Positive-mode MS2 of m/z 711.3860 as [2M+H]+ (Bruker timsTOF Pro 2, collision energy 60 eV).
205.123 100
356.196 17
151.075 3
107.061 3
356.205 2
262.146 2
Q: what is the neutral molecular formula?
C20H25N3O3
Fragment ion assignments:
356.196 C20H26N3O3+; 205.123 C13H17O2+; 151.075 C9H11O2+
Molecular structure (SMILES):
COc1ccc(C2(C(=O)N3CCc4[nH]ncc4C3)CCCC2)cc1OC
Record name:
5-[1-(3,4-dimethoxyphenyl)cyclopentanecarbonyl]-1H,4H,5H,6H,7H-pyrazolo[4,3-c]pyridine
